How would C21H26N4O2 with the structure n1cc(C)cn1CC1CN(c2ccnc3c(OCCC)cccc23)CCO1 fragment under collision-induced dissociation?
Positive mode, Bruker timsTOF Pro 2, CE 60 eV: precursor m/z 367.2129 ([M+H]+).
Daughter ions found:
mz,intensity,formula
94.066,25,C6H8N+
95.062,20,C5H7N2+
121.077,100,C7H9N2+
145.053,16,
159.069,18,
169.077,17,C11H9N2+
173.071,37,C10H9N2O+
184.065,21,C11H8N2O+
185.072,18,C11H9N2O+
187.088,56,C11H11N2O+
205.098,53,
CCS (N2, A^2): 192.5
